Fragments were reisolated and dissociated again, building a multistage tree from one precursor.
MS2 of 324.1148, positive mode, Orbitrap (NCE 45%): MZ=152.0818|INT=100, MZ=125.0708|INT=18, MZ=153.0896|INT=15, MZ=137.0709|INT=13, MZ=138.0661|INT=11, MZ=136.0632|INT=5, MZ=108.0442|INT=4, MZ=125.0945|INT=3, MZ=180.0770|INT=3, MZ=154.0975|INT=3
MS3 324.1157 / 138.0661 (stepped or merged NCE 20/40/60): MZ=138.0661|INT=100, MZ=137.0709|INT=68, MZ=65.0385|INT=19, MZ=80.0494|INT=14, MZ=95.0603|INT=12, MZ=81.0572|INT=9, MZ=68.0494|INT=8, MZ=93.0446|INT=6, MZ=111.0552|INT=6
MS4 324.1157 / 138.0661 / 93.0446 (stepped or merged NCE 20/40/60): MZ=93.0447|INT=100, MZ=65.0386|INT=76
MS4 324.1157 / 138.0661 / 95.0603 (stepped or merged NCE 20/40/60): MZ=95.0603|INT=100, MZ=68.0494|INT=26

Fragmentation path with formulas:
C15H16F2N3O3+, minus C9H8F2O2 gives C6H8N3O+, minus CH3NO gives C5H5N2+
C15H16F2N3O3+, minus C9H8F2O2 gives C6H8N3O+, minus CHNO gives C5H7N2+
Question: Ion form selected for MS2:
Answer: [M+H]+
Question: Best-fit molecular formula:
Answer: C15H15F2N3O3
Question: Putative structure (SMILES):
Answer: Cn1[nH]c(=O)c2c1CN(C(=O)COc1cc(F)cc(F)c1)CC2
